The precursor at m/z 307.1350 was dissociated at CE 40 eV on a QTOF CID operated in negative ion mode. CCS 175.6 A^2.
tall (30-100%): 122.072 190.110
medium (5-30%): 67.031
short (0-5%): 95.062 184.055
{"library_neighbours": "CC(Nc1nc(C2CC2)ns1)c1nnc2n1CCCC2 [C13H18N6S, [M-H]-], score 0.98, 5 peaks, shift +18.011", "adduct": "[M-H]-", "candidate_formulas": "C13H20N6OS (+1.1 ppm), C8H20F4N6S (+5.3 ppm), C15H29ClS2 (+7.6 ppm), C13H17FN6O2 (+8.4 ppm); 33 CHNOPSFCl formulas within 10 ppm", "formula": "C13H20N6OS", "precursor_ion": "C13H19N6OS-", "fragments": "122.072 C6H8N3-", "smiles": "COC(C)c1nsc(NC(C)c2nnc3n2CCCC3)n1"}
